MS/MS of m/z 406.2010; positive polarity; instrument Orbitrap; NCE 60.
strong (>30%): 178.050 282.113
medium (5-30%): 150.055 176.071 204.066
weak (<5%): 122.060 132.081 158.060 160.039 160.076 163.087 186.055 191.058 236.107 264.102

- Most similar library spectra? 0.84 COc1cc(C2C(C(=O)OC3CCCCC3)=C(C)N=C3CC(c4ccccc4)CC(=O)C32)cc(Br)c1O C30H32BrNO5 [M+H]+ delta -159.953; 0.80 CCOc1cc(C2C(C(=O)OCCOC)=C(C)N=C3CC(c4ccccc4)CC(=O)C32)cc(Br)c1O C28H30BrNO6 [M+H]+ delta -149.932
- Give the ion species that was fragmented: [M+H]+
- Candidate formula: C25H27NO4
- Precursor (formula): C25H28NO4+
- Annotate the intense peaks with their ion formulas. 282.113 C17H16NO3+; 178.050 C9H8NO3+; 150.055 C8H8NO2+
- Please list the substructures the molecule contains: ester; ketone; benzene ring; furan
- Structural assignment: CCCCOC(=O)C1=C(C)NC2=C(C(=O)CC(c3ccccc3)C2)C1c1ccco1
